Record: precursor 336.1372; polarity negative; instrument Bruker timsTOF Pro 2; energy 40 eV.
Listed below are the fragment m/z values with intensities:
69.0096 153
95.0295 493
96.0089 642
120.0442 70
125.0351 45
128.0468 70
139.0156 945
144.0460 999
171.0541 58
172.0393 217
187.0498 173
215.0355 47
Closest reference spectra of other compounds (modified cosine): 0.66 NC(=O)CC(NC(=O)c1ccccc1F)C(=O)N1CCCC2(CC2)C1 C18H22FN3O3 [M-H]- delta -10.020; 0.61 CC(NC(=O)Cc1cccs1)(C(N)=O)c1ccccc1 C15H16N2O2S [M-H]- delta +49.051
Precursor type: [M-H]-
Q: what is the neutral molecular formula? C16H20FN3O4
What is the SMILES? N(C(=O)c1ccccc1F)C(CC(N)=O)C(=O)N1CC(OCC)C1
